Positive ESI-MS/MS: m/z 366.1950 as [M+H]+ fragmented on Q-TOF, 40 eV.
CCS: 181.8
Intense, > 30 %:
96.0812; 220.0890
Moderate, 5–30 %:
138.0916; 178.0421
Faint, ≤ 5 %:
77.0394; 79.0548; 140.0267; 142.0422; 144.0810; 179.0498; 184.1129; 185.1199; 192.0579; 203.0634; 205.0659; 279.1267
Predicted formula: C19H28ClN3O2. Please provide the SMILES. c1(CN2CCOCC2)cc(NC2CCC(NC(C)=O)CC2)ccc1Cl.
